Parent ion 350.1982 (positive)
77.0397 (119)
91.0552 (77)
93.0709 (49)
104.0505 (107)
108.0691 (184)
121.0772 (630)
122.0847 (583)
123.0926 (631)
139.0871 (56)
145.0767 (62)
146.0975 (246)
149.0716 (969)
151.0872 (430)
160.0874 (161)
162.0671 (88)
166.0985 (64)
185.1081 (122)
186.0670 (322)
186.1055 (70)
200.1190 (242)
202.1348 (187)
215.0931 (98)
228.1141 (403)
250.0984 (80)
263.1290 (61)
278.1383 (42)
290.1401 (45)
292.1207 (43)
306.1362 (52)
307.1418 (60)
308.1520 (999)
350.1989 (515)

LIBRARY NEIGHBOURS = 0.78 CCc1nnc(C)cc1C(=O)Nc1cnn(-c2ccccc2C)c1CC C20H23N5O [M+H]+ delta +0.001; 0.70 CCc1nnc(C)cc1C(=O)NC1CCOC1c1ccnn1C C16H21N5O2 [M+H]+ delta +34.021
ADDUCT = [M+H]+
FORMULA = C20H23N5O
PRECURSOR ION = C20H24N5O+
NAME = 3-ethyl-6-methyl-N-[1-phenyl-5-(propan-2-yl)-1H-pyrazol-4-yl]pyridazine-4-carboxamide
SMILES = CCc1nnc(C)cc1C(=O)Nc1cnn(-c2ccccc2)c1C(C)C
INSTRUMENT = Bruker timsTOF Pro 2
COLLISION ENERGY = 40 eV
CCS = 186.8
